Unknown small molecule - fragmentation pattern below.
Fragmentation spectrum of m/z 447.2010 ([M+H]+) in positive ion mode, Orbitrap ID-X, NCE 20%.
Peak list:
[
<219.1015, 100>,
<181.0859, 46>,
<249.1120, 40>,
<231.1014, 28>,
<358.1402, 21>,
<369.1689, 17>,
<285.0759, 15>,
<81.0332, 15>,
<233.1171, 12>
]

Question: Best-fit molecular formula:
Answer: C24H30O8
Question: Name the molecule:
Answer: Yangambin
Question: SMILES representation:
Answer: COc1cc(C2OCC3C(c4cc(OC)c(OC)c(OC)c4)OCC23)cc(OC)c1OC
